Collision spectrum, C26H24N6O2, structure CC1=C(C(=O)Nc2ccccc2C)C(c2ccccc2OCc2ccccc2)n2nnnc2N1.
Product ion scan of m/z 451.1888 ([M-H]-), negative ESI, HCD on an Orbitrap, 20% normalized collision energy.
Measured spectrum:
#m/z;norm. int.
235.1112;100
368.1637;56
107.0493;55
171.0678;50
451.1855;49
287.1167;43
343.1286;35
318.1338;33
210.0768;32
277.1095;28
267.0979;27
106.0654;21
262.1230;15
